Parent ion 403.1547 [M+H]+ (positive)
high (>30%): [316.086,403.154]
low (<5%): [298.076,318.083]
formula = C20H23ClN4O3
fragments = 316.086 C16H15ClN3O2+
neutral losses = C4H9NO (morpholine) to 316.086
smiles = O=C(NCC1CCn2ncc(C(=O)N3CCOCC3)c2C1)c1cccc(Cl)c1
name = 3-chloro-N-{[3-(morpholine-4-carbonyl)-4H,5H,6H,7H-pyrazolo[1,5-a]pyridin-5-yl]methyl}benzamide
instrument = Bruker timsTOF Pro 2
collision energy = 20 eV
ccs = 195.2
